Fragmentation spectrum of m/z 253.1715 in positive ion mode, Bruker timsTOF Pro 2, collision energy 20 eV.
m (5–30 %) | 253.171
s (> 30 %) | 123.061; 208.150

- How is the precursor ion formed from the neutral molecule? [M+H]+
- What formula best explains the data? C14H21FN2O
- Translate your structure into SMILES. c1c(F)ccc(C)c1CNC(C(N)=O)C(C)(C)C
